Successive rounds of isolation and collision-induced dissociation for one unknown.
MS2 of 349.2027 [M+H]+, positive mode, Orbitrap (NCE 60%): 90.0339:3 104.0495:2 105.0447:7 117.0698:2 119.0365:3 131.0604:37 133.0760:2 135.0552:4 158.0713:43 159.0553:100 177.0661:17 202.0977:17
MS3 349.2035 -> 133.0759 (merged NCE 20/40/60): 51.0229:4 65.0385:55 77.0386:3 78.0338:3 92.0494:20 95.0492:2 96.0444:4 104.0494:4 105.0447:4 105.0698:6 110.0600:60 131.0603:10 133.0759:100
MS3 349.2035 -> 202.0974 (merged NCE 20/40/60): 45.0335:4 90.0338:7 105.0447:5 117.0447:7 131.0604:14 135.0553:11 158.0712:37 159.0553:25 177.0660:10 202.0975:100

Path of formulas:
C21H25N4O+ -(C13H16N2O)-> C8H9N2+
C21H25N4O+ -(C10H13N)-> C11H12N3O+
Identify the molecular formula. C21H24N4O. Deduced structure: CCc1ccc(C2CNCCN2C(=O)c2nc(C)n3ccccc23)cc1.
